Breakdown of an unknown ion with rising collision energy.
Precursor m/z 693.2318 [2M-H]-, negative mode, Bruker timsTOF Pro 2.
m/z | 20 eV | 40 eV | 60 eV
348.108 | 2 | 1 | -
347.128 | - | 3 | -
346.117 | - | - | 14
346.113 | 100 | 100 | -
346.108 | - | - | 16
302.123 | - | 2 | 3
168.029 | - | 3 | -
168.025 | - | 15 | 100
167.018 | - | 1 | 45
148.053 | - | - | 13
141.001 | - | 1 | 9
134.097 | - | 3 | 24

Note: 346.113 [C18H20NO4S-] is the top peak at low CE, replaced by 168.025 [C8H8O2S-] once the energy is high.
Question: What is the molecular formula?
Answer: C18H21NO4S
Question: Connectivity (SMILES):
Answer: Cc1ccc(C)c(N(C)S(=O)(=O)c2ccc(CCC(=O)O)cc2)c1
